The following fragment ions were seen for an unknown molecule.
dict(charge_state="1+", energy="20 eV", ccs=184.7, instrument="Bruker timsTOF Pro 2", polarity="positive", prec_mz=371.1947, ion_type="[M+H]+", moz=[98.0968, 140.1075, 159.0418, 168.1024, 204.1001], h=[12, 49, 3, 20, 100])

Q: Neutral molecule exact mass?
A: 370.1868
Q: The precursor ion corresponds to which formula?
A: C19H26F3N2O2+
Q: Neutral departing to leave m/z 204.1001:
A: C9H13NO2
Q: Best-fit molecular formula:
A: C19H25F3N2O2
Q: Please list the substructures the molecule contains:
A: amide, benzene ring, trifluoromethyl
Q: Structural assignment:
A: CCN(Cc1ccc(C(F)(F)F)cc1)C(=O)C(CC1CCC1)NC(C)=O
